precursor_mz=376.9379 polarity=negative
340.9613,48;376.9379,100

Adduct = [M+Cl]-
Neutral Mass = 341.9674
Formula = C12H11BrN2O3S
Neutral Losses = ClH (hydrogen chloride) to 340.9613
Groups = amide, furan, thiophene, aryl bromide
Smiles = O=C(NCCNC(=O)c1cccs1)c1ccc(Br)o1
Name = 5-bromo-N-{2-[(2-thienylcarbonyl)amino]ethyl}-2-furamide
Instrument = Orbitrap ID-X
Collision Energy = NCE 15
